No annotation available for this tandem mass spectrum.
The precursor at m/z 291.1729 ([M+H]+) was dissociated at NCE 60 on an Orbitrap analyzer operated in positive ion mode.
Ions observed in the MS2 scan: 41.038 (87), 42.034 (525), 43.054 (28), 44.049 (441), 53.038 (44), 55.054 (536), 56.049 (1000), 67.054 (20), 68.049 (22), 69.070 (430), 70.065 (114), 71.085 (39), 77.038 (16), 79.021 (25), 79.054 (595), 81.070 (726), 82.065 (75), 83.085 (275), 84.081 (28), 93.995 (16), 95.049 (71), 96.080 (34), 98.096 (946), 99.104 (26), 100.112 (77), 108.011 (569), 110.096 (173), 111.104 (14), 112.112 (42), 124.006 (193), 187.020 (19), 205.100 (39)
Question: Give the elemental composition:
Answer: C13H26N2O3S
Question: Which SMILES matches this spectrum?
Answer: CC1CCN(S(=O)(=O)N(C)CC2(O)CCCC2)CC1
